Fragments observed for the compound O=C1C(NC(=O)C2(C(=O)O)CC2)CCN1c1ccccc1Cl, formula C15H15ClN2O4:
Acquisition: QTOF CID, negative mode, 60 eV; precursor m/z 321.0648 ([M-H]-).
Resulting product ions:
+++ (> 30 %): 126.0118 [C6H5ClN-]	123.0326	122.0247 [C6H4NO2-]	110.0607 [C6H8NO-]	90.0348 [C6H4N-]	83.0496. ++ (5–30 %): 152.0278 [C8H7ClN-]	138.0567 [C7H8NO2-].
